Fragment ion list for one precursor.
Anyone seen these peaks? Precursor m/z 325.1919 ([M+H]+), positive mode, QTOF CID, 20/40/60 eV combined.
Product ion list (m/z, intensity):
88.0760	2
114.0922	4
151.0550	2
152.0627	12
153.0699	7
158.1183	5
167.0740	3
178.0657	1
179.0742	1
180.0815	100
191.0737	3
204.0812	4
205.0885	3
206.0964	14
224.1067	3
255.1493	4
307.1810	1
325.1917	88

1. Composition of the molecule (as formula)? C20H24N2O2
2. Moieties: alcohol, tertiary amine, benzene ring, indole
3. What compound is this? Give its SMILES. CN(CC(O)Cn1c2ccccc2c2ccccc21)C1CC(O)C1
